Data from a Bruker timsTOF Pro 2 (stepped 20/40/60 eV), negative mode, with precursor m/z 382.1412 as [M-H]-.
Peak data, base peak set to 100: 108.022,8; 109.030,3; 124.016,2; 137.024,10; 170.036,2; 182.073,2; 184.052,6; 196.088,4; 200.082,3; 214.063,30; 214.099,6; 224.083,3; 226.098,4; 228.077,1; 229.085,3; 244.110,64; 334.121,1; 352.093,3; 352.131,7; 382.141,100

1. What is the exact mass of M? 383.1481
2. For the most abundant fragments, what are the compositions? 244.110 C13H14N3O2-, 214.063 C11H8N3O2-, 137.024 C7H5O3-
3. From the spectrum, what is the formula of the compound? C20H21N3O5
4. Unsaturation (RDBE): 12
5. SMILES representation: CC1C(=O)Nc2cc(C(=O)NCCOc3ccc4c(c3)OCO4)ccc2N1C
